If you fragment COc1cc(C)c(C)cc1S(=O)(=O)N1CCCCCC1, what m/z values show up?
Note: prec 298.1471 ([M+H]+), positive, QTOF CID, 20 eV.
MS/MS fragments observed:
- >30%: 199.0430 [C9H11O3S+]	298.1479 [C15H24NO3S+]
- 5-30%: 98.0969 [C6H12N+]	105.0703 [C8H9+]	107.0859 [C8H11+]	135.0811 [C9H11O+]	151.0762
